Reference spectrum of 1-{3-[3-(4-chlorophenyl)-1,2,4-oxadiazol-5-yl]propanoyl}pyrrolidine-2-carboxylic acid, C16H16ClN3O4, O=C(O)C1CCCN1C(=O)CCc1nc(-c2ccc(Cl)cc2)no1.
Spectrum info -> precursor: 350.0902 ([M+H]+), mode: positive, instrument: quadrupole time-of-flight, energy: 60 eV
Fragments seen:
# +++ (above 30% of base peak)
164.027 153.023 [C7H6ClN2+] 114.056 [C5H8NO2+] 111.000 [C6H4Cl+] 70.065 [C4H8N+]
# ++ (5-30%)
207.034 [C10H8ClN2O+] 190.008 [C10H5ClNO+] 171.057 124.075 [C7H10NO+] 117.058 116.072 [C5H10NO2+] 102.046
Collision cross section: 182.2
